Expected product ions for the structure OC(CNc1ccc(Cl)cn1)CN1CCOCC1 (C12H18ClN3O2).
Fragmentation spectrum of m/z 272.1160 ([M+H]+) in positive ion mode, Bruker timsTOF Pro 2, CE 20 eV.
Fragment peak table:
m_z = np.array([185.049, 272.116, 254.106, 144.103, 126.092, 100.076])
intensity = np.array([1.000, 0.481, 0.178, 0.061, 0.055, 0.043])
